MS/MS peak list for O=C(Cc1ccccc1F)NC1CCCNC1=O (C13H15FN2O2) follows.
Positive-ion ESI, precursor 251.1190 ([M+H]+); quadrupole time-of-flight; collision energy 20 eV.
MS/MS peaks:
70.067  7 "C4H8N+", 97.077  2 "C5H9N2+", 109.046  21 "C7H6F+", 115.087  100 "C5H11N2O+", 205.115  11 "C12H14FN2+", 233.109  17 "C13H14FN2O+", 251.119  13 "C13H16FN2O2+"
